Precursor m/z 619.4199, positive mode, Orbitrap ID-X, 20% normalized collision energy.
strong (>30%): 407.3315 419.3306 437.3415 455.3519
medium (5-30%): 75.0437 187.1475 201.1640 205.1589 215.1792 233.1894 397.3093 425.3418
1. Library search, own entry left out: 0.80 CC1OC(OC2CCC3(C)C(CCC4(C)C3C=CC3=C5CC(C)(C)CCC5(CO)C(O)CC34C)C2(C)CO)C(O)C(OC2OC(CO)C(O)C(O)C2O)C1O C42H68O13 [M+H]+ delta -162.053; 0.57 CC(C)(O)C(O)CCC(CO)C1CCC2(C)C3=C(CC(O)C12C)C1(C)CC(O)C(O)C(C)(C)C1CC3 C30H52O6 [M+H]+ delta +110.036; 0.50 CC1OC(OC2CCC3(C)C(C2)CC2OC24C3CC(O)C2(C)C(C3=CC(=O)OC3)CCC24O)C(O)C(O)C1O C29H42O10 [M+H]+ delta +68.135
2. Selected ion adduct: [M+H]+
3. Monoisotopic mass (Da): 618.4132
4. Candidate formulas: C36H58O8 (-0.9 ppm), C28H50F4N10O (+3.4 ppm), C35H59ClN4OS (+4.5 ppm); 104 CHNOPSFCl formulas within 5 ppm
5. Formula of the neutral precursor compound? C36H58O8
6. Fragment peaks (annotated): 455.3519 C30H47O3+, 437.3415 C30H45O2+, 425.3418 C29H45O2+, 419.3306 C30H43O+, 407.3315 C29H43O+, 215.1792 C16H23+, 187.1475 C14H19+, 75.0437 C3H7O2+
7. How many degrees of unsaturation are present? 8
8. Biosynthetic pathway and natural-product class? Terpenoids / Triterpenoids
9. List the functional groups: alcohol, glycoside
10. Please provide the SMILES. CC1OC(OC2CCC3(C)C(CCC4(C)C3C=CC35OCC6(CCC(C)(C)CC63)C(O)CC45C)C2(C)CO)C(O)C(O)C1O
11. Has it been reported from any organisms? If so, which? Bupleurum chinense, Bupleurum marginatum
